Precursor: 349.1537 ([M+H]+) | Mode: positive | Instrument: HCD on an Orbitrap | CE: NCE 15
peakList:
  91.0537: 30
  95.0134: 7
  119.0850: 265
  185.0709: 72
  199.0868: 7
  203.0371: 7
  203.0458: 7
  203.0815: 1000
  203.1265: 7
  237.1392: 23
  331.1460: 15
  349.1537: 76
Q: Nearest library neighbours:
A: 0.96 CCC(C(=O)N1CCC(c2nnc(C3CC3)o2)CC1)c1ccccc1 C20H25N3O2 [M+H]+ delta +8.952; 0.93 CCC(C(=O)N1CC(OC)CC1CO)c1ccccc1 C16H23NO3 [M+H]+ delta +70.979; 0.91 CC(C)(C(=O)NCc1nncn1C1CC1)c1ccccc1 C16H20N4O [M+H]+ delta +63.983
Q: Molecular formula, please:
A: C21H20N2O3
Q: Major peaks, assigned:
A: 203.0815 C11H11N2O2+, 185.0709 C11H9N2O+, 119.0850 C9H11+
Q: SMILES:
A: c1cccc(NC(=O)c2ccco2)c1NC(=O)C(CC)c1ccccc1
